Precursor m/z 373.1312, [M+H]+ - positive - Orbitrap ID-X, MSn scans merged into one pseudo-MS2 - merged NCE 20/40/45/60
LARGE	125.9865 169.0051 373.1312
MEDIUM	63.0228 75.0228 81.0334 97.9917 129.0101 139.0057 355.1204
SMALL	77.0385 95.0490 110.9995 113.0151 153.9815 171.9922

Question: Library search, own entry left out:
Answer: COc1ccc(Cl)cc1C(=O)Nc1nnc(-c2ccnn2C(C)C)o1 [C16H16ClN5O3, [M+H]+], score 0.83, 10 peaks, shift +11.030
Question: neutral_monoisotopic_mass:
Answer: 372.1241
Question: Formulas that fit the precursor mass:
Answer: C20H21ClN2O3 (-0.4 ppm), C17H25Cl2F3O (+1.3 ppm), C10H21F5N4O3S (-4.1 ppm); 53 CHNOPSFCl formulas within 5 ppm
Question: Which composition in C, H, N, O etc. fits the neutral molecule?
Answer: C20H21ClN2O3
Question: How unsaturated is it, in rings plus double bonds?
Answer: 11
Question: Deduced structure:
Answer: COc1ccc(Cl)cc1C(=O)Nc1ccc(C)c(N2CCCCC2=O)c1
